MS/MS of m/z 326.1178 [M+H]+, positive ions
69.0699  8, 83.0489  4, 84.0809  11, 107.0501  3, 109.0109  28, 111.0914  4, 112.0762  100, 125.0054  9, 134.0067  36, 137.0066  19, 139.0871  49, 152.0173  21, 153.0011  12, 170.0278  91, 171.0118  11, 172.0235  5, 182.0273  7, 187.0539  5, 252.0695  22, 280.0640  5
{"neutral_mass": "325.1096", "formula": "C14H19N3O4S", "smiles": "CC1(C(=O)NCc2ccccc2S(N)(=O)=O)CCC(=O)NC1", "instrument": "Bruker timsTOF Pro 2", "collision_energy": "40 eV", "ccs": "164.0"}
